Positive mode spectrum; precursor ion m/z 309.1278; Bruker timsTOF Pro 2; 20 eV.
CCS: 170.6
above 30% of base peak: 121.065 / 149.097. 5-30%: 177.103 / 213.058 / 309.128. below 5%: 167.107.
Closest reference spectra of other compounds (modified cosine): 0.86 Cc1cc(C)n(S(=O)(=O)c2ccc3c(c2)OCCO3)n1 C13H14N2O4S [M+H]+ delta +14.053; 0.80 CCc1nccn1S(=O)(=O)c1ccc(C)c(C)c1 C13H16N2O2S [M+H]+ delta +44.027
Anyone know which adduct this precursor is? [M+H]+
State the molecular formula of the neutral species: C15H20N2O3S
Assign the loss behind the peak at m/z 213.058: C5H8N2
Report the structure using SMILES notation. CCOc1cc(S(=O)(=O)n2nc(C)cc2C)c(C)cc1C
